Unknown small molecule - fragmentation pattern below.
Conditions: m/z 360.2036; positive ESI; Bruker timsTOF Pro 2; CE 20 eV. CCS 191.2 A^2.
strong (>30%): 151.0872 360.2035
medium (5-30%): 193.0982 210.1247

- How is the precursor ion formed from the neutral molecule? [M+H]+
- Determine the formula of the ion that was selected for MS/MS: C18H26N5O3+
- Fragment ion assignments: 210.1247 C10H16N3O2+, 193.0982 C10H13N2O2+, 151.0872 C8H11N2O+
- So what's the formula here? C18H25N5O3
- Write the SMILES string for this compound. c12c(C(=O)NCCc3nc(C)cc(OC)n3)nn(C)c1C(C)OC(C)C2
